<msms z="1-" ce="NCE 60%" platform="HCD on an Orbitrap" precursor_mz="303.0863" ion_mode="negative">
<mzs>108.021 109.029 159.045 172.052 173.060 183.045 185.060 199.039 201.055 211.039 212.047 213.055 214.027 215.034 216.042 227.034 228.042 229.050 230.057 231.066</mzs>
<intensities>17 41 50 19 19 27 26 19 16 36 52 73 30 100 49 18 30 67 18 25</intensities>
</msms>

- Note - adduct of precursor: [M-H]-
- Best-fit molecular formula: C16H16O6
- Groups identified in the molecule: phenol, alcohol, benzene ring
- Elucidated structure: C1(O)(CO)COc2cc(O)ccc2-c2cc(O)c(O)cc2C1
- Best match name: (R)-7-(Hydroxymethyl)-7,8-dihydro-6H-dibenzo[b,d]oxocine-3,7,10,11-tetraol
